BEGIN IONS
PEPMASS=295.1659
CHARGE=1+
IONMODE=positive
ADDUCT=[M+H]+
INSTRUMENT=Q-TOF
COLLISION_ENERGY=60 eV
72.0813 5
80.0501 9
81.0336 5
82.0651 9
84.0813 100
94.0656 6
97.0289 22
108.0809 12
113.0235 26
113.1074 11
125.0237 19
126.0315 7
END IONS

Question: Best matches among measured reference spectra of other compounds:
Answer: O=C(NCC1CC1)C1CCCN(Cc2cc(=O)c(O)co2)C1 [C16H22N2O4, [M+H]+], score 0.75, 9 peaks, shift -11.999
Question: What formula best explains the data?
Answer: C15H22N2O4
Question: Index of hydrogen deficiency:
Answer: 6
Question: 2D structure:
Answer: CC(C)N1C(=O)CN(Cc2cc(=O)c(O)co2)CC1(C)C
